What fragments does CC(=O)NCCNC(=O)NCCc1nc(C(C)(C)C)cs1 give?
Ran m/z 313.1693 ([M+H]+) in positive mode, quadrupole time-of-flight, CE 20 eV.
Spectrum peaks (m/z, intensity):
86.0601 8% C4H8NO+, 103.0868 23% C4H11N2O+, 168.0847 3% C9H14NS+, 185.1112 5% C9H17N2S+, 211.0905 100% C10H15N2OS+, 213.0865 5%, 313.1698 15% C14H25N4O2S+
Collision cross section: 175.9
